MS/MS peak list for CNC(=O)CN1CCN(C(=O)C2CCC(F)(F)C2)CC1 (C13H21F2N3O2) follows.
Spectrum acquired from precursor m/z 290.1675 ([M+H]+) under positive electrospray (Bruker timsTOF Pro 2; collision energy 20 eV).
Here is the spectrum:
m/z	99.0922	158.1296	176.0891	202.1046	211.1250	231.1311	247.1264	270.1622	290.1684
Height	42.1	72.6	3.5	2.5	4.9	76.3	2.4	17.8	100.0
Ion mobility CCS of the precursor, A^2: 172.8
